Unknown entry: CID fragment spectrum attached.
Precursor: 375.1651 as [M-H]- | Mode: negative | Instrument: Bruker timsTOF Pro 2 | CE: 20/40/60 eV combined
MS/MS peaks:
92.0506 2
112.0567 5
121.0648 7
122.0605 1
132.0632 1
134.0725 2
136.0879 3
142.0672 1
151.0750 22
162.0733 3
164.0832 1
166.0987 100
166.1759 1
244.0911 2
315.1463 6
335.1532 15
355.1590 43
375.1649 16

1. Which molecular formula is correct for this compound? C16H23F3N4O3
2. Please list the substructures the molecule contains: urea, pyrazole, trifluoromethyl
3. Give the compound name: 3-[1-methyl-3-(oxolan-2-yl)-1H-pyrazol-5-yl]-1-[1,1,1-trifluoro-3-(oxolan-2-yl)propan-2-yl]urea
4. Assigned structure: N(C(=O)Nc1cc(C2CCCO2)nn1C)C(CC1CCCO1)C(F)(F)F
